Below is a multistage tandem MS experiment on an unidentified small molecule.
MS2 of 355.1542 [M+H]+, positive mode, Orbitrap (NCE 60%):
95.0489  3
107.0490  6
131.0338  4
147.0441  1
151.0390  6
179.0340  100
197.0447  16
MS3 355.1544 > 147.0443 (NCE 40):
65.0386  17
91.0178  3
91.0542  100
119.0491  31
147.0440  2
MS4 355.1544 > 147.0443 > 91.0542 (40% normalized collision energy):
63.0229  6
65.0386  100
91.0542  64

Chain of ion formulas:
C21H23O5+ -(C12H16O3)-> C9H7O2+ -(C2O2)-> C7H7+
Elemental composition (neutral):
C21H22O5
Can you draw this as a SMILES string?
COc1cc(O)c(CC=C(C)C)c2c1C(=O)CC(c1ccc(O)cc1)O2
Compound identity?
Isoxanthohumol(Sophora)
Which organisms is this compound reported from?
Humulus lupulus, Sophora flavescens and 1 more
